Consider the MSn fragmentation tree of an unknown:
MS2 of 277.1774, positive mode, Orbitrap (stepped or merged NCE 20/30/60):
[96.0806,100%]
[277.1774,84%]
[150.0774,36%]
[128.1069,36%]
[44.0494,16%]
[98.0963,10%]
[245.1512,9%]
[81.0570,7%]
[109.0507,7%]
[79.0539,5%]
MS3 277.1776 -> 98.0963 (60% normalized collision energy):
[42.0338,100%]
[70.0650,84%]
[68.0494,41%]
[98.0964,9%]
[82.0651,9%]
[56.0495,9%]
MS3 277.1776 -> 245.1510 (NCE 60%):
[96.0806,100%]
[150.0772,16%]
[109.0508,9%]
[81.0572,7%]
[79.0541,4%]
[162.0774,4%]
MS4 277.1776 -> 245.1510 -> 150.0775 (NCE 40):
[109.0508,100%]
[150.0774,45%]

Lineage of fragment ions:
C13H21N6O+ -(C7H9N5O)-> C6H12N+
C13H21N6O+ -(CH4O)-> C12H17N6+ -(C6H9N)-> C6H8N5+
ADDUCT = [M+H]+
FORMULA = C13H20N6O
SMILES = COCC1(CNc2cc(C)nc3ncnn23)CCCN1
